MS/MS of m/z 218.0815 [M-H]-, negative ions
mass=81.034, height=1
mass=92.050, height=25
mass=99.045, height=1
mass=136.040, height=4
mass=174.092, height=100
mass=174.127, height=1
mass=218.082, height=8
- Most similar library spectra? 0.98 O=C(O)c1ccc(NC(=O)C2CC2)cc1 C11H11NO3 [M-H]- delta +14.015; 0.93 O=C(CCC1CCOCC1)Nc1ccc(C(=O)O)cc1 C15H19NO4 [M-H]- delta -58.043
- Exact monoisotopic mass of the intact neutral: 219.0895
- Anyone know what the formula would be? C12H13NO3
- Identify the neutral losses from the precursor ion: CO2 (carbon dioxide) to 174.092
- In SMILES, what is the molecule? CC1CC1C(=O)Nc1ccc(C(=O)O)cc1
- Which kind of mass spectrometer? Orbitrap ID-X
- Energy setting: 30% (normalized)
